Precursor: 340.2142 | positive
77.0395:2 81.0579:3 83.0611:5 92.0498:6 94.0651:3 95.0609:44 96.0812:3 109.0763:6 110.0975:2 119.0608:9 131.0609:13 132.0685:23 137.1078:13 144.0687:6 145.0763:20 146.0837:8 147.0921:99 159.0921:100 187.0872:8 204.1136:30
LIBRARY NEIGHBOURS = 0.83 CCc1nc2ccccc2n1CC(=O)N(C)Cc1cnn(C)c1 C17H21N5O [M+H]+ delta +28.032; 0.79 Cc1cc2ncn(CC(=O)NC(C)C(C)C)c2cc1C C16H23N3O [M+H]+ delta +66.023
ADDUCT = [M+H]+
CANDIDATE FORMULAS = C17H30N3O2P (-1.9 ppm), C19H25N5O (+3.0 ppm), C18H29NO5 (+6.9 ppm); 21 CHNOPSFCl formulas within 10 ppm
FORMULA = C19H25N5O
PRECURSOR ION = C19H26N5O+
SMILES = c1ccc2c(c1)nc(CC)n2CC(=O)NC(c1cnn(C)c1)C(C)C
INSTRUMENT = Bruker timsTOF Pro 2
COLLISION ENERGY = 60 eV
CCS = 187.1
